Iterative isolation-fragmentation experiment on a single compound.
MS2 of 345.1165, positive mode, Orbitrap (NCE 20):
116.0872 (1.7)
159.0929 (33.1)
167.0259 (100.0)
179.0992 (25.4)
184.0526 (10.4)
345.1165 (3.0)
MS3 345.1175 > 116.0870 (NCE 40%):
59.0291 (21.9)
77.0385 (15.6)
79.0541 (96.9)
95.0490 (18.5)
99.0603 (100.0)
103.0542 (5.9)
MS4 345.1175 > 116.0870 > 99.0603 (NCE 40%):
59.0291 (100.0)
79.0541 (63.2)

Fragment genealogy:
C16H20ClF2N2O2+ -(C10H9ClFNO2)-> C6H11FN+ -(H3N)-> C6H8F+
How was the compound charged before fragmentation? [M+H]+. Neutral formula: C16H19ClF2N2O2. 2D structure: O=C(NC1CCC(F)(F)CC1)NC1CCOc2c(Cl)cccc21.
